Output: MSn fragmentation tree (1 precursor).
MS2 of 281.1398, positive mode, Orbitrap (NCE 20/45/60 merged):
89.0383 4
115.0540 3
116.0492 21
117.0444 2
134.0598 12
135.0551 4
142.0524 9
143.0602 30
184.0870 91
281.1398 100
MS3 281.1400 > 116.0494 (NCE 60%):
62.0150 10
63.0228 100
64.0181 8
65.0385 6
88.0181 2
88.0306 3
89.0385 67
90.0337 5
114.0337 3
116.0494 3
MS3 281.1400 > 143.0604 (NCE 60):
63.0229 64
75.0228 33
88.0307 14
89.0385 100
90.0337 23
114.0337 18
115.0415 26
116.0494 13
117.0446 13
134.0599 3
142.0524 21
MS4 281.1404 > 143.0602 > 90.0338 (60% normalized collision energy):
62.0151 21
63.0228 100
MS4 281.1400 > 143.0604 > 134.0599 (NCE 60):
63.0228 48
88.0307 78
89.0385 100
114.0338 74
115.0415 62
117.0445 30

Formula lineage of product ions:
C16H17N4O+ -(C7H10N2O)-> C9H7N2+ -(C3H3N)-> C6H4N+
ADDUCT	[M+H]+
FORMULA	C16H16N4O
SMILES	CCc1cc(Oc2ccc(-n3cccn3)cc2)nc(C)n1
NAME	4-ethyl-2-methyl-6-[4-(1H-pyrazol-1-yl)phenoxy]pyrimidine
